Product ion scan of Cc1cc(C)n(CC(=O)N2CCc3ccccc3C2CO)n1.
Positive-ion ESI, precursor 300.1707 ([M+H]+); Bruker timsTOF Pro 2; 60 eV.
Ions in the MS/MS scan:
<peaks>
* <79.054, 8> (C6H7+)
* <82.065, 10> (C5H8N+)
* <91.054, 18> (C7H7+)
* <103.055, 6> (C8H7+)
* <109.076, 100> (C6H9N2+)
* <115.055, 27> (C9H7+)
* <117.058, 6> (C8H7N+)
* <117.070, 31> (C9H9+)
* <119.086, 7> (C9H11+)
* <127.055, 16> (C10H7+)
* <128.062, 52> (C10H8+)
* <129.070, 34> (C10H9+)
* <130.066, 38> (C9H8N+)
* <131.073, 25> (C9H9N+)
* <144.081, 15> (C10H10N+)
* <146.096, 6> (C10H12N+)
</peaks>
CCS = 173.1
